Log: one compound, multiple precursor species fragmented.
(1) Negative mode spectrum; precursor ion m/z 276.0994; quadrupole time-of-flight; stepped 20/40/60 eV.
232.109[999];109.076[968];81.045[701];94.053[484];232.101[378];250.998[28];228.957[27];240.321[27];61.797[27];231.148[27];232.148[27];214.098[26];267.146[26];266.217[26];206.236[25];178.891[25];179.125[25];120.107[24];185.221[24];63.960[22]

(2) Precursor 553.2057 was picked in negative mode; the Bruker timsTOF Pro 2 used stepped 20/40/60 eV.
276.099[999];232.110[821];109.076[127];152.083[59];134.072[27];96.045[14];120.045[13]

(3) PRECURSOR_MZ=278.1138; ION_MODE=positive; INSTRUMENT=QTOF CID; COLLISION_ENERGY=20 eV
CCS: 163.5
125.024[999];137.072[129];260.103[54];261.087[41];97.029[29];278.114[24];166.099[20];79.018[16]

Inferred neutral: 277.1067 from 276.0994 as [M-H]-; 277.1065 from 553.2057 as [2M-H]-; 277.1065 from 278.1138 as [M+H]+
Q: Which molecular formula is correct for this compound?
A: C13H15N3O4
Q: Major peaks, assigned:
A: from the [M+H]+ precursor, 261.087 C13H13N2O4+, 260.103 C13H14N3O3+, 137.072 C7H9N2O+, 125.024 C6H5O3+
Q: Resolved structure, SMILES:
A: CC(C)c1cc(C(=O)NCc2ccc(C(=O)O)o2)n[nH]1
